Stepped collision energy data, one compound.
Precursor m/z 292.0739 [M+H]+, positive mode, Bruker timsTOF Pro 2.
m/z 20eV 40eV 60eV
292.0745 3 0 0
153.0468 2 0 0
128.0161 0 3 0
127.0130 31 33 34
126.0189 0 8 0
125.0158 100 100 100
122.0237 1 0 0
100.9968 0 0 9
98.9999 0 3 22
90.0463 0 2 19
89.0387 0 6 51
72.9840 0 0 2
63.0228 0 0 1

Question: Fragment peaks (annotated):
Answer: 125.0158 C7H6Cl+, 90.0463 C7H6+, 89.0387 C7H5+
Question: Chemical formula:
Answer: C15H14ClNO3
Question: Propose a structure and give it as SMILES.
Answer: CCOc1ncccc1C(=O)OCc1ccc(Cl)cc1
Question: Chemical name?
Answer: (4-chlorophenyl)methyl 2-ethoxypyridine-3-carboxylate
